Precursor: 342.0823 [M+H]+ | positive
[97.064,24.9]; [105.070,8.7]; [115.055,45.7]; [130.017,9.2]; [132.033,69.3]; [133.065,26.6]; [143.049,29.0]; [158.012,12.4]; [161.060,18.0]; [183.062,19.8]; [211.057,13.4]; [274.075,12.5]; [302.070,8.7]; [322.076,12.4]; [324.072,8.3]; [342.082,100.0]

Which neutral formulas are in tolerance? C15H14ClF2N3O2 (+2.2 ppm), C15H16FNO5S (+5.0 ppm), C10H20ClF3NO4P (-6.0 ppm); 89 CHNOPSFCl formulas within 10 ppm
Give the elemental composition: C15H14ClF2N3O2
What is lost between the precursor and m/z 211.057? C4H6ClN3
Structure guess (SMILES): Cn1cc(Cl)c(NC(=O)C2CC2c2ccc(OC(F)F)cc2)n1
MS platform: Bruker timsTOF Pro 2
CE: 20/40/60 eV combined
Collision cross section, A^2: 183.3
